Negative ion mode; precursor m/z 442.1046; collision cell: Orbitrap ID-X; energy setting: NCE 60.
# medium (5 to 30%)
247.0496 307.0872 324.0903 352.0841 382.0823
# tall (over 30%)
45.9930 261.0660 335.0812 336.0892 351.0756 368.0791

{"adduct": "[M-H]-", "formula": "C24H17N3O6", "smiles": "COc1ccc2nc(C=Cc3cccc([N+](=O)[O-])c3)n(-c3ccc(C(=O)O)cc3)c(=O)c2c1", "name": "QNZ46"}
